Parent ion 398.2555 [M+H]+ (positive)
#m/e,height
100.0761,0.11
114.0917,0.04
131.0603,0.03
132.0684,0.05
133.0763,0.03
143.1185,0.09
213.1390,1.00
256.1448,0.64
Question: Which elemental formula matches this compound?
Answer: C22H31N5O2
Question: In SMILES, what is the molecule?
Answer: C1C(O)CCN1C1CN(C(=O)NC(c2nc3ccccc3[nH]2)C2CCCCC2)C1
Question: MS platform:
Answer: Bruker timsTOF Pro 2
Question: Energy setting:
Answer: 40 eV
Question: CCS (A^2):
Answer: 206.1
